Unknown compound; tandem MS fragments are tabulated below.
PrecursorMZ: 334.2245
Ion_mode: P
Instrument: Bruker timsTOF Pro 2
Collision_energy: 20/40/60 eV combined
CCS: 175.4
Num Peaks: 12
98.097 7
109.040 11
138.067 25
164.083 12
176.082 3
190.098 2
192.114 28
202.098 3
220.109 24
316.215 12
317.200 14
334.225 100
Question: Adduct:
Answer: [M+H]+
Question: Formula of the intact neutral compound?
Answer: C17H27N5O2
Question: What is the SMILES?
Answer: C(N)C1CCCCN1C(=O)C1CCN(c2nccc(OC)n2)CC1
